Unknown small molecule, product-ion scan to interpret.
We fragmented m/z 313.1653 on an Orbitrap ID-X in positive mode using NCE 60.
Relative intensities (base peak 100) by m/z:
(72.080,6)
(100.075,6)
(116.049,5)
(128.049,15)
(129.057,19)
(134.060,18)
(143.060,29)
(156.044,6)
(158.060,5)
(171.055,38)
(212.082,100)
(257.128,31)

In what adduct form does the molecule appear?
[M+H]+
Best-fit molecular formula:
C17H20N4O2
Write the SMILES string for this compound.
CCN(CC)C(=O)Cn1ccc2ccc(-c3nnc(C)o3)cc21
